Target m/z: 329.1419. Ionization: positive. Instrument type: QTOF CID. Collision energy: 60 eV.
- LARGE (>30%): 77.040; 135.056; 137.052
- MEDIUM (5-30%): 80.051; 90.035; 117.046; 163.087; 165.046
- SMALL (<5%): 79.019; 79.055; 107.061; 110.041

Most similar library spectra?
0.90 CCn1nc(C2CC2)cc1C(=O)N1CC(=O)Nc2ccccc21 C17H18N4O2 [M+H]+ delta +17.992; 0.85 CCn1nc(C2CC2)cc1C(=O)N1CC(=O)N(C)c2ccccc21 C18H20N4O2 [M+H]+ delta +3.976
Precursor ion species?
[M+H]+
Which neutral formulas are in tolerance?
C17H17FN4O2 (+3.3 ppm), C13H22F2O7 (+3.9 ppm), C12H24O10 (-7.1 ppm), C20H24S2 (+8.2 ppm); 51 CHNOPSFCl formulas within 10 ppm
Anyone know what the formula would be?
C17H17FN4O2
Which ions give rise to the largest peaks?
165.046 C8H6FN2O+, 137.052 C7H6FN2+, 110.041 C6H5FN+
Which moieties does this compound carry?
amide; lactam; benzene ring; pyrazole; aryl fluoride
Can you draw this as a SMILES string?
CCn1nc(C2CC2)cc1C(=O)N1CC(=O)Nc2c(F)cccc21
